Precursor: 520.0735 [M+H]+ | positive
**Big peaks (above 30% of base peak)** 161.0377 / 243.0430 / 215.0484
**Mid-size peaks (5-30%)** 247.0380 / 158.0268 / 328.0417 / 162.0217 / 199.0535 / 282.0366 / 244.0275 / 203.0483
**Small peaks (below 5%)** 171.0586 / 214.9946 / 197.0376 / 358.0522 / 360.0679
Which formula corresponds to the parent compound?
C16H21N7O7S3
What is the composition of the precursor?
C16H22N7O7S3+
double_bond_equivalents:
10
Which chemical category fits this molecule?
Beta lactams
Record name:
Cefminox
Proposed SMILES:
COC1(NC(=O)CSCC(N)C(=O)O)C(=O)N2C(C(=O)O)=C(CSc3nnnn3C)CSC21
Which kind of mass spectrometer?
Orbitrap ID-X
Energy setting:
NCE 20
